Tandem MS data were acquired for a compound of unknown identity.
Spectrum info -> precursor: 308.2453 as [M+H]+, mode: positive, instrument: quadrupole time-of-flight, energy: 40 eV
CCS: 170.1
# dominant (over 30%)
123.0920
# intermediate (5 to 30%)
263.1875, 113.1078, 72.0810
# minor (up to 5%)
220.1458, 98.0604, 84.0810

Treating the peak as [M+H]+ leaves a neutral of 308.2453 - 1.0073 = 307.2380 Da.
10 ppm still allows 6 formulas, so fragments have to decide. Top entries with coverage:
C13H30FN5O2 -1.1 ppm, 25%
C16H29N5O +2.6 ppm, 100%
C14H34N3O2P -2.7 ppm, 19%
C15H33NO5 +7.0 ppm, 12%
C13H33N5OS -8.3 ppm, 19%
The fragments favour C16H29N5O (+2.6 ppm; RDBE 5).
Annotated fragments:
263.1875 C14H23N4O+, loss of dimethylamine or ethylamine (C2H7N)
123.0920 C7H11N2+, loss of C9H19N3O
113.1078 C6H13N2+, loss of C10H17N3O
98.0604 C5H8NO+, loss of C11H22N4
72.0810 C4H10N+, loss of C12H20N4O
Substructure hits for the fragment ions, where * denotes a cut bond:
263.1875 *CCN1CCN(C(=O)C(C)c2c(C)n[nH]c2C)CC1
123.0920 *C(C)c1c(C)n[nH]c1C
72.0810 *CCN(C)C
Compound: Cc1n[nH]c(C)c1C(C)C(=O)N1CCN(CCN(C)C)CC1; Formula: C16H29N5O
